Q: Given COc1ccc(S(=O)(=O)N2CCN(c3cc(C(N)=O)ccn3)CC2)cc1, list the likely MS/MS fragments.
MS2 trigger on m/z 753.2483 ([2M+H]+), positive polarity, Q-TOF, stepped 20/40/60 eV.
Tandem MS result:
377.1281 100 C17H21N4O4S+
138.0671 12 C6H8N3O+
